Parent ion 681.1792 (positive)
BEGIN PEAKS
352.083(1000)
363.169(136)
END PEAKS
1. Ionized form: [2M+Na]+
2. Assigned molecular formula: C15H15N5O2S
3. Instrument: Bruker timsTOF Pro 2
4. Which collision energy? 20 eV
5. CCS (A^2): 260.8
